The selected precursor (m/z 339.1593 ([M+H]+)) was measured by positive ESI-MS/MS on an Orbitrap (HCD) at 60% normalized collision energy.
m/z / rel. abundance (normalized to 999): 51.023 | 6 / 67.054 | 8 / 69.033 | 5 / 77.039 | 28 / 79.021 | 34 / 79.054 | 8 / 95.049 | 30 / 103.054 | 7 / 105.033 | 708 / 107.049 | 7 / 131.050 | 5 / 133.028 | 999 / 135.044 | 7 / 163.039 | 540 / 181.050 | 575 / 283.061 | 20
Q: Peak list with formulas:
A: 163.039 C9H7O3+; 133.028 C8H5O2+; 105.033 C7H5O+; 95.049 C6H7O+
Q: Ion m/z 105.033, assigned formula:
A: C7H5O+
Q: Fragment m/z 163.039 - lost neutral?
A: C12H16O
Q: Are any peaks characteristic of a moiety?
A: 105.033 = benzoyl; 77.039 = phenyl
Q: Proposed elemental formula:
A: C21H22O4
Q: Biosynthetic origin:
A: Shikimates and Phenylpropanoids / Flavonoids / Chalcones
Q: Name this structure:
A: 4-Hydroxyderricin
Q: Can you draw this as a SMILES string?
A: COc1ccc(C(=O)C=Cc2ccc(O)cc2)c(O)c1CC=C(C)C
Q: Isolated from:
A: Angelica keiskei, Angelica archangelica
